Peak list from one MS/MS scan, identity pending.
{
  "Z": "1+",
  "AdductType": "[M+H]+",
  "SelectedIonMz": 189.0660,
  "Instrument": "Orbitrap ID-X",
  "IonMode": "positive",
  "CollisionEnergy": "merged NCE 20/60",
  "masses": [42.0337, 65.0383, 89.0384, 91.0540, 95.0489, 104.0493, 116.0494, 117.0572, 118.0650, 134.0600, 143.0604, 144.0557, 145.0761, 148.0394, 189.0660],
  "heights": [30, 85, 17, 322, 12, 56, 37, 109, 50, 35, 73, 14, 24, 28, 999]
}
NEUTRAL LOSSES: CH2O2 (formic acid (or H2O + CO)) to 143.0604
FORMULA: C10H8N2O2
NAME: 3-(1H-imidazol-1-yl)benzoic acid
SMILES: O=C(O)c1cccc(-n2ccnc2)c1
